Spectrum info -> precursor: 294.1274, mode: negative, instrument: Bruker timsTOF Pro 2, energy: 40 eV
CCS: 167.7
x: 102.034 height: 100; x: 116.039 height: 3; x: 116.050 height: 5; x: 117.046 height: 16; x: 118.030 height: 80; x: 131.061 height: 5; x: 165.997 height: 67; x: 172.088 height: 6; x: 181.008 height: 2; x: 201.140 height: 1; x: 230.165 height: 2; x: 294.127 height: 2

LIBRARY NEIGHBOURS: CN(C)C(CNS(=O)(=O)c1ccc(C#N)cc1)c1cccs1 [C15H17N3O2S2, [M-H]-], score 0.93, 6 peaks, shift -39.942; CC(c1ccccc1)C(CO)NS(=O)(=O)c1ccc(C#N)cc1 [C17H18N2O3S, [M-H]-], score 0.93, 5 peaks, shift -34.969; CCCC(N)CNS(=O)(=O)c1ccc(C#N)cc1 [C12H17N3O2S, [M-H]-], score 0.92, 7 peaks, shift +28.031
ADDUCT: [M-H]-
FORMULA: C14H21N3O2S
SMILES: CC(C)CC(C)(CN)NS(=O)(=O)c1ccc(C#N)cc1
